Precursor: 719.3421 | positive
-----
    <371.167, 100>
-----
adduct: [2M+Na]+
formula: C18H22F2N4O
instrument: Bruker timsTOF Pro 2
collision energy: 40 eV
ccs: 283.4
